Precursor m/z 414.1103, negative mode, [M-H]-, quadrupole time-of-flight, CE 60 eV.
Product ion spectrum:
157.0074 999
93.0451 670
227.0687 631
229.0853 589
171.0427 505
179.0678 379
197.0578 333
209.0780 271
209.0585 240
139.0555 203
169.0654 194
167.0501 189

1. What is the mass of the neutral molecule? 415.1177
2. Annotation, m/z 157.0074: C5H5N2O2S-
3. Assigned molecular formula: C18H20F3N3O3S
4. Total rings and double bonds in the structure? 9
5. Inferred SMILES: NS(=O)(=O)c1cccnc1NCC1(c2cccc(C(F)(F)F)c2)CCOCC1
